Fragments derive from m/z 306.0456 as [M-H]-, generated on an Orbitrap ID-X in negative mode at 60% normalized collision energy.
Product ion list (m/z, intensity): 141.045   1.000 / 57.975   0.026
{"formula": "C15H9N5OS", "rdbe": "14", "smiles": "c1coc(-c2nnc3sc(-c4c[nH]c5ccccc45)nn23)c1"}
